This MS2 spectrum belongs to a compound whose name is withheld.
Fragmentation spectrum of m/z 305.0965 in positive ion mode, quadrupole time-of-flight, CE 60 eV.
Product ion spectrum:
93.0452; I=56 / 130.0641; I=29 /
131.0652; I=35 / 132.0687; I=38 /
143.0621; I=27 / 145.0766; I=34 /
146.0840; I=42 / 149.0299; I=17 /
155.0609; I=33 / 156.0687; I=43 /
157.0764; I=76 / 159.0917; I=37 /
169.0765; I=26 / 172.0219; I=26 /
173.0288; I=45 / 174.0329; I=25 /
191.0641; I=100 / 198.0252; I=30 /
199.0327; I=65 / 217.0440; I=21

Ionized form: [M+H]+. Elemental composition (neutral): C15H16N2O3S. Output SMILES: COC(=O)CCC(=O)Nc1cccnc1-c1csc(C)c1.
